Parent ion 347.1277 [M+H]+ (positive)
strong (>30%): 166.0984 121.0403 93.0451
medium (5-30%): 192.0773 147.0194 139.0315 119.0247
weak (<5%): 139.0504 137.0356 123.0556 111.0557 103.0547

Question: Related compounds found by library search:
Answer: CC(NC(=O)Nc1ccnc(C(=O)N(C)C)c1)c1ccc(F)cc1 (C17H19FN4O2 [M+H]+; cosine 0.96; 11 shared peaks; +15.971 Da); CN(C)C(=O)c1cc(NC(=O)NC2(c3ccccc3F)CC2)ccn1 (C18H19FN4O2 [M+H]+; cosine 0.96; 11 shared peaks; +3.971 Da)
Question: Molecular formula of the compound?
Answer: C17H19ClN4O2
Question: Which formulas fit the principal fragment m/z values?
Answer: 192.0773 C9H10N3O2+, 147.0194 C7H3N2O2+, 121.0403 C6H5N2O+, 119.0247 C6H3N2O+, 93.0451 C5H5N2+
Question: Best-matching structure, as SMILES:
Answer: c1cnc(C(=O)N(C)C)cc1NC(=O)NC(C)c1ccc(Cl)cc1
Question: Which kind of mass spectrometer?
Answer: Bruker timsTOF Pro 2
Question: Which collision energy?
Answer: 40 eV
Question: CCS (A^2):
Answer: 184.9
